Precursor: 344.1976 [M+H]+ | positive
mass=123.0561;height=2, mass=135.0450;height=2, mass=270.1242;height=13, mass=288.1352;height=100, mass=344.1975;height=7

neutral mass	343.1896
formula	C19H25N3O3
precursor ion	C19H26N3O3+
neutral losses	C4H8 (butene) to 288.1352
rdbe	9
smiles	CCc1c(C(=O)N(C)Cc2ccc(C(=O)O)cc2)cnn1C(C)(C)C
instrument	Bruker timsTOF Pro 2
collision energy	20 eV
ccs	187.3
